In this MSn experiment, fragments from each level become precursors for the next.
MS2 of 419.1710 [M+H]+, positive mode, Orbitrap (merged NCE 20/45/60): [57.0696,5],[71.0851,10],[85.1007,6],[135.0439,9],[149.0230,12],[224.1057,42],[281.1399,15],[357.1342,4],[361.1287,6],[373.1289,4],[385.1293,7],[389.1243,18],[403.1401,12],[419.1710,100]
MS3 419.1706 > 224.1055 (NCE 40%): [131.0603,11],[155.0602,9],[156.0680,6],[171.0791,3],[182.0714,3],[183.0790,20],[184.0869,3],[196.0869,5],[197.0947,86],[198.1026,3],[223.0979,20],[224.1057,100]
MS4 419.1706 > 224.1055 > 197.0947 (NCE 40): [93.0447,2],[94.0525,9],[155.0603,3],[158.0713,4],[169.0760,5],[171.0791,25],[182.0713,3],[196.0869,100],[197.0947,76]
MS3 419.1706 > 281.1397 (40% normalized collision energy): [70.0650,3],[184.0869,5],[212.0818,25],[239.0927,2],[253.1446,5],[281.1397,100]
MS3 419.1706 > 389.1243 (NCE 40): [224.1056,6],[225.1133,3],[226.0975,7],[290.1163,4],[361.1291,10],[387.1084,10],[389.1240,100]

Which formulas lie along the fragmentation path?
C23H23N4O4+ -(C10H11O4)-> C13H12N4+ -(CHN)-> C12H11N3+
C23H23N4O4+ -(C2H6)-> C21H17N4O4+
What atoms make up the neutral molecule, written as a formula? C23H22N4O4
Top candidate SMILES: COc1cc(C(=O)Nc2ccc(-c3cn4ccc(C)nc4n3)cc2)cc(OC)c1OC
